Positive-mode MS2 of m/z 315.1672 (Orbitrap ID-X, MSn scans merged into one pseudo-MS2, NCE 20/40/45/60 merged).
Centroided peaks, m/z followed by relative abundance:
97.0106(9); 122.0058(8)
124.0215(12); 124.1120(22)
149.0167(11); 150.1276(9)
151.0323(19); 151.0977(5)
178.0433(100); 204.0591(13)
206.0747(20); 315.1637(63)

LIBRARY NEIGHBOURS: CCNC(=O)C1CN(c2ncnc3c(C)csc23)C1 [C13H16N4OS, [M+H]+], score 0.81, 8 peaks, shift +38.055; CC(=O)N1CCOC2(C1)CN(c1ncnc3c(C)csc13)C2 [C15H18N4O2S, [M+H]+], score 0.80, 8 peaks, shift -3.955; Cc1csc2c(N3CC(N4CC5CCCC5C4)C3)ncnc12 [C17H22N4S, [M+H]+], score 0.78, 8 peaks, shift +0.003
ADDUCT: [M+H]+
CANDIDATE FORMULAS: C14H18N8O (-1.4 ppm), C16H21F3N2O (-2.1 ppm), C13H22N4O5 (+2.9 ppm), C11H27FN4OS2 (-3.5 ppm); 14 CHNOPSFCl formulas within 5 ppm
FORMULA: C16H21F3N2O
PRECURSOR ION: C16H22F3N2O+
FRAGMENTS: 150.1276 C10H16N+
SMILES: CC(C)(C)C(=O)Nc1cc(C(F)(F)F)ccc1N1CCCC1
